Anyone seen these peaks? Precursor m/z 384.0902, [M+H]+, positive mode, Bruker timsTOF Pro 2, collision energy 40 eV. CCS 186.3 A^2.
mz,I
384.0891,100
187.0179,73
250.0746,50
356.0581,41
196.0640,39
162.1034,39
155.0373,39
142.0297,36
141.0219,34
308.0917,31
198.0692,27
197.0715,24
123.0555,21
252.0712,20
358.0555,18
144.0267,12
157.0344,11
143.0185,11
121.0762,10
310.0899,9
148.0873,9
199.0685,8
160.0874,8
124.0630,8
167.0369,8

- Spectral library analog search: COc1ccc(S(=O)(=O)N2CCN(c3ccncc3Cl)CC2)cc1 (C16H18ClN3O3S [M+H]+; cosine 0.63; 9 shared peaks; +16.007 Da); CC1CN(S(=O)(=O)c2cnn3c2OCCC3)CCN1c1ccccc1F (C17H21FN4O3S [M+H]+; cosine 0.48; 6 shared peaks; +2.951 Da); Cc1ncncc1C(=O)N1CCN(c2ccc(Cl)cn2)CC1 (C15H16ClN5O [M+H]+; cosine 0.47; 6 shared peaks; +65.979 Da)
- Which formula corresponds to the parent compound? C15H18ClN5O3S
- Double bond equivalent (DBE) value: 9
- What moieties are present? sulfonamide; pyridine; piperazine; pyrazole; aryl chloride
- Molecular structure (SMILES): O=S(=O)(c1cnn2c1OCCC2)N1CCN(c2ccncc2Cl)CC1
